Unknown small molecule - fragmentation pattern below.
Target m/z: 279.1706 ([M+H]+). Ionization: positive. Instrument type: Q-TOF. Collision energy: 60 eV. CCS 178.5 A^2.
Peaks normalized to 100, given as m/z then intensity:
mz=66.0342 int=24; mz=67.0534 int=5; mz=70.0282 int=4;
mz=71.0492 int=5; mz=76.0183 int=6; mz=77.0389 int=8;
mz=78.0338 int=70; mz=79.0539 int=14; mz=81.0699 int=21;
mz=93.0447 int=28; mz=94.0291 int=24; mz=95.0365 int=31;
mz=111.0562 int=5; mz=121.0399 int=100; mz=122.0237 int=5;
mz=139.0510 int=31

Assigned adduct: [M+H]+. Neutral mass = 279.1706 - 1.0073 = 278.1633 Da.
There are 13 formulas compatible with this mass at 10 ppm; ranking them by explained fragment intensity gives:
C15H22N2O3 +1.0 ppm, 99%
C13H19FN6 -7.9 ppm, 88%
C8H19FN8O2 +6.6 ppm, 28%
C13H21F3N2O +9.8 ppm, 28%
Discriminating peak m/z 139.0510: C15H22N2O3 explains as C6H7N2O2+; C13H19FN6 has no candidate.
Of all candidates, C15H22N2O3 explains the product ions best (+1.0 ppm, RDBE 6).
Sub-formulas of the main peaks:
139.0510 C6H7N2O2+, loss of C9H16O
121.0399 C6H5N2O+, loss of C9H18O2
95.0365 C5H5NO+, loss of C10H18NO2
94.0291 C5H4NO+, loss of C10H19NO2
93.0447 C5H5N2+, loss of C10H18O3
81.0699 C6H9+, loss of C9H14N2O3
79.0539 C6H7+, loss of C9H16N2O3
78.0338 C5H4N+, loss of C10H19NO3
66.0342 C4H4N+, loss of C11H19NO3
Structural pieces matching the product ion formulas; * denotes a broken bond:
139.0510 *NC(=O)c1cc[nH]c(=O)c1
95.0365 *c1cc[nH]c(=O)c1
94.0291 *c1cc[nH]c(=O)c1
The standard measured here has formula C15H22N2O3 and structure CC(C)CC1OCCCC1NC(=O)c1cc[nH]c(=O)c1.
Remember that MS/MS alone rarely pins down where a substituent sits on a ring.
